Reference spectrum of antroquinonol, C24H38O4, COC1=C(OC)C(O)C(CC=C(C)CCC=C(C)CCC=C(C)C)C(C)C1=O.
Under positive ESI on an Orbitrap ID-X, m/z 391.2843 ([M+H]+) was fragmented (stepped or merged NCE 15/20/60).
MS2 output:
Peak m/z = 169.0859 181.0859 81.0695 69.0696 137.0595 95.0853 109.0645 79.0539 67.0539 109.1010 93.0696 153.0908 55.0540 149.1324 91.0539 123.1167
abundance = 1000 789 726 425 363 253 207 203 192 164 152 124 115 114 111 109
ann = [C9H13O3+] [C10H13O3+] [C6H9+] [C5H9+] [C8H9O2+] [C7H11+] [C7H9O+] [C6H7+] [C5H7+] [C8H13+] [C7H9+] [C9H13O2+] [C4H7+] [C11H17+] [C7H7+] [C9H15+]
